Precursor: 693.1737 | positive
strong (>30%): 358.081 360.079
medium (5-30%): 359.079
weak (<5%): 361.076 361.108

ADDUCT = [2M+Na]+
FORMULA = C17H18ClNO4
FRAGMENTS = 358.081 C17H18ClNNaO4+
INSTRUMENT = Bruker timsTOF Pro 2
COLLISION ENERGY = 20 eV
CCS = 273.7
